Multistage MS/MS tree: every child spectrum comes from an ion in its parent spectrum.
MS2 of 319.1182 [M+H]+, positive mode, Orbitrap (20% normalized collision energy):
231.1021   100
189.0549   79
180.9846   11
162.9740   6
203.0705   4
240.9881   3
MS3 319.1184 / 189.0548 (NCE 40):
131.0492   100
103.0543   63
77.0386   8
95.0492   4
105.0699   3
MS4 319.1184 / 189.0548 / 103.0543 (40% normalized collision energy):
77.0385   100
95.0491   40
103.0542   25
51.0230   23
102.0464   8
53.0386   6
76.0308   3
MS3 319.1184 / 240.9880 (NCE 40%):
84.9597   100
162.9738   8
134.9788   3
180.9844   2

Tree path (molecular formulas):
C17H19O6+, minus C6H10O3 gives C11H9O3+, minus C3H2O3 gives C8H7+
Candidate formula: C17H18O6. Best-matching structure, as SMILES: COc1ccc2ccc(=O)oc2c1C(OC(C)=O)C(=O)C(C)C. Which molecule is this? Hainanmurpanin.
